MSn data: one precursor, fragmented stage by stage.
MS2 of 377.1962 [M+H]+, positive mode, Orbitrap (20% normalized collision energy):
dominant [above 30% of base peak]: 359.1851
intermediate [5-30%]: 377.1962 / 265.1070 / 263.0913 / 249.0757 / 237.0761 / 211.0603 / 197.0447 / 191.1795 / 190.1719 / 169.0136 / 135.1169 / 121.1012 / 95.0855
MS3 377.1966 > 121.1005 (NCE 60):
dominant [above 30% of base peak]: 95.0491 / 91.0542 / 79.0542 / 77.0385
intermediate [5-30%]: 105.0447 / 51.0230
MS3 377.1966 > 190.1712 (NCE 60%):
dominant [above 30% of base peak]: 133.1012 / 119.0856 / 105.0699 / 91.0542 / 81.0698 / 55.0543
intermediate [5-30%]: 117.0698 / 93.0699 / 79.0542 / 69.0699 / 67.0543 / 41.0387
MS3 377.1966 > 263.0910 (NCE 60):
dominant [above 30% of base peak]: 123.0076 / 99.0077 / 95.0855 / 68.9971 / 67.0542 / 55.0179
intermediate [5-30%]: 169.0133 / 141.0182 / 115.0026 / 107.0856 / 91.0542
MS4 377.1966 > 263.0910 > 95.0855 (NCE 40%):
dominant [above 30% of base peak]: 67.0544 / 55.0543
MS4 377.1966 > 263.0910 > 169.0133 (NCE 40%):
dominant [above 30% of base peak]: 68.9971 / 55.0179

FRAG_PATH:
C21H29O6+ -(C12H16O6)-> C9H13+
C21H29O6+ -(C7H7O6)-> C14H22+
C21H29O6+ -(C7H14O)-> C14H15O5+ -(C7H4O5)-> C7H11+
C21H29O6+ -(C7H14O)-> C14H15O5+ -(C7H10)-> C7H5O5+
1. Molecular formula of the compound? C21H28O6
2. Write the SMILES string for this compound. CC12CCC3C(C)(C)C(O)CCC3(C)C1Cc1c(oc(C(=O)O)cc1=O)O2
